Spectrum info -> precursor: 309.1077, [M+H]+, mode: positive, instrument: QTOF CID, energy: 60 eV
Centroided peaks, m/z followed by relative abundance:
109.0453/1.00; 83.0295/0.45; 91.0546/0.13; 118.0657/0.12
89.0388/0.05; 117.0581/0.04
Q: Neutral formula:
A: C15H17FN2O2S
Q: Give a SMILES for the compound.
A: Cc1c(F)cccc1S(=O)(=O)NCC(N)c1ccccc1
